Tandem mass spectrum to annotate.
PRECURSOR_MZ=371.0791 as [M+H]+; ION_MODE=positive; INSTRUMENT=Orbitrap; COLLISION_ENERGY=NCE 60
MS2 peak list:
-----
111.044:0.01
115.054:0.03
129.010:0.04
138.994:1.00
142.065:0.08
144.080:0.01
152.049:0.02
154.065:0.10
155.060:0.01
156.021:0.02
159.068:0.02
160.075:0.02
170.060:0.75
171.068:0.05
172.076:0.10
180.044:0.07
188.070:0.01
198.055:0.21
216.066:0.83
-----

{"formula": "C19H15ClN2O4", "groups": "carboxylic acid, amide, benzene ring, pyridine, aryl chloride", "smiles": "O=C(NC(Cc1cc(=O)[nH]c2ccccc12)C(=O)O)c1ccccc1Cl"}
